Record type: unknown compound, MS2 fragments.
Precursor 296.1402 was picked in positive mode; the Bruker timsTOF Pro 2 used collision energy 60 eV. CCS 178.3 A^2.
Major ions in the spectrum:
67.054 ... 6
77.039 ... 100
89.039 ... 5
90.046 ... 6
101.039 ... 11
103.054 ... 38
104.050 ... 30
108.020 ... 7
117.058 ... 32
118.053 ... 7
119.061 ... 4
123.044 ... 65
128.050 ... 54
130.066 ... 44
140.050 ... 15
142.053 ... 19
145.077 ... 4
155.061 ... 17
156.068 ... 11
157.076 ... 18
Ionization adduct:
[M+H]+
Exact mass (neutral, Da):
295.1321
What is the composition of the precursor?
C17H18N3O2+
Label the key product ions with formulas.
128.050 C9H6N+; 123.044 C7H7O2+; 117.058 C8H7N+; 104.050 C7H6N+; 77.039 C6H5+
Annotate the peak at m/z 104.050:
C7H6N+
Which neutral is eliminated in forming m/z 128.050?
C8H12N2O2
Motif-indicating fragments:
77.039 = phenyl
What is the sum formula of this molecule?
C17H17N3O2
Sum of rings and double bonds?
11
Which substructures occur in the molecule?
amide; benzene ring; furan; pyrazole
Structure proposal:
CCc1ccc(C(=O)NCc2cnn(-c3ccccc3)c2)o1
